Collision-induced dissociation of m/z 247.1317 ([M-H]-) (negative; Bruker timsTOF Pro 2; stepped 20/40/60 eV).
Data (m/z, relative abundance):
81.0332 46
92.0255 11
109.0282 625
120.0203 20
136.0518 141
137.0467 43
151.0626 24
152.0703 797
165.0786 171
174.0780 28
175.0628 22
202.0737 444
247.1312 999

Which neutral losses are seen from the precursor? C2H7N (dimethylamine or ethylamine) to 202.0737. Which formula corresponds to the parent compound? C11H16N6O. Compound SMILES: CN(C)C(=O)c1cn[nH]c1NCc1ccnn1C.
